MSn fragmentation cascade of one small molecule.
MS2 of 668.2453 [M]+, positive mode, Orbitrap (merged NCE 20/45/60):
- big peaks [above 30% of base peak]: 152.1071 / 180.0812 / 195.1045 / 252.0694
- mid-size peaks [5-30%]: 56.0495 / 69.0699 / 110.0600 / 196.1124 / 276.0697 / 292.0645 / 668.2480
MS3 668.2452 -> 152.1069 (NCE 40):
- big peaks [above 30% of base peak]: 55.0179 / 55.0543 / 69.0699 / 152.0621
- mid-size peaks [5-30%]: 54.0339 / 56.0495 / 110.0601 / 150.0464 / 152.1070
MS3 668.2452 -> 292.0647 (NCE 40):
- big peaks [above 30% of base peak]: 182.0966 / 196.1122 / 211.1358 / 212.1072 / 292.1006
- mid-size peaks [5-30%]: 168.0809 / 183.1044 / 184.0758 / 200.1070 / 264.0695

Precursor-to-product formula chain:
C34H42N3O7S2+ -(C25H28N2O6S2)-> C9H14NO+
Question: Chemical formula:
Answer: C34H42N3O7S2+
Question: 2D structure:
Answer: C#CCNC(=O)CCCCC[N+]1=C(C=CC=C2N(CC)c3ccc(S(=O)(=O)O)cc3C2(C)C)C(C)(C)c2cc(S(=O)(=O)O)ccc21
Question: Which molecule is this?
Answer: Cy3-YNE
